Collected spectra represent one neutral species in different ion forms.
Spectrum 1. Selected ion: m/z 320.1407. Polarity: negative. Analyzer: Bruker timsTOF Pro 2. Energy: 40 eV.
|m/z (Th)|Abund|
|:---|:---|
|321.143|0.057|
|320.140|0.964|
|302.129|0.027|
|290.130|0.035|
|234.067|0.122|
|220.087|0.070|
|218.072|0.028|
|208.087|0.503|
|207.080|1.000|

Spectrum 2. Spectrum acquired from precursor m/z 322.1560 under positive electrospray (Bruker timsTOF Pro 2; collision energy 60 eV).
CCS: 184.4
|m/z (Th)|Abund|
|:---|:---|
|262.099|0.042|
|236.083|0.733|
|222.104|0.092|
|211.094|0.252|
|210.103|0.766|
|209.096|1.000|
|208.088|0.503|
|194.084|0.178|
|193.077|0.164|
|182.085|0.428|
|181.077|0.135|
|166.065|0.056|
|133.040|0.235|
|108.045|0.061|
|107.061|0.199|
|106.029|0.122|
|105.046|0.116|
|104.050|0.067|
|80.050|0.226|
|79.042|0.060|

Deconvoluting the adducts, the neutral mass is 321.1480 from 320.1407 as [M-H]-, 321.1487 from 322.1560 as [M+H]+.
Neutral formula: C19H19N3O2. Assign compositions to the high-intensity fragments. from the [M+H]+ precursor, 236.083 C14H10N3O+, 210.103 C13H12N3+, 208.088 C13H10N3+, 194.084 C13H10N2+, 80.050 C5H6N+. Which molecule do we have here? N-(2-phenyl-1H-1,3-benzodiazol-5-yl)oxane-3-carboxamide. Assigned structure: O=C(Nc1ccc2[nH]c(-c3ccccc3)nc2c1)C1CCCOC1.
